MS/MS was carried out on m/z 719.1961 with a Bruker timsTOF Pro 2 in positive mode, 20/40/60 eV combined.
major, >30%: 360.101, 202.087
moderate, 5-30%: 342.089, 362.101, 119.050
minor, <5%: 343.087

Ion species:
[2M+H]+
What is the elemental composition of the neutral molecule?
C17H17N3O4S
Top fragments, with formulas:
360.101 C17H18N3O4S+, 202.087 C12H12NO2+, 119.050 C8H7O+
Proposed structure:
O=C(NCc1nc(C(=O)O)cs1)c1cccc(CN2CCCC2=O)c1
Structure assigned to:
2-[({3-[(2-oxopyrrolidin-1-yl)methyl]phenyl}formamido)methyl]-1,3-thiazole-4-carboxylic acid
